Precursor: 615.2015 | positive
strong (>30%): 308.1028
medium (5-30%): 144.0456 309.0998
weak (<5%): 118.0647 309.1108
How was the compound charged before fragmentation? [2M+H]+
Which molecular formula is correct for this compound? C17H13N3O3
How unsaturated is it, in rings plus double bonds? 13
Tentative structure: Cn1c(=O)oc2cc(NC(=O)c3ccc4cc[nH]c4c3)ccc21
MS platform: Bruker timsTOF Pro 2
Collision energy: 40 eV
CCS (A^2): 280.1
